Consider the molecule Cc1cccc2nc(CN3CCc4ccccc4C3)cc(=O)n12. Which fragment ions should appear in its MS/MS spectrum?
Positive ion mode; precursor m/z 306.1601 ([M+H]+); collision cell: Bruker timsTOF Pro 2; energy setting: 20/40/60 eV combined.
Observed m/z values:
92.0496:92;
119.0607:59 (C7H7N2+);
145.0767:295 (C9H9N2+);
146.0843:67 (C9H10N2+);
170.0970:46;
173.0718:1000 (C10H9N2O+);
198.0919:45;
306.1603:95 (C19H20N3O+)
CCS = 174.2
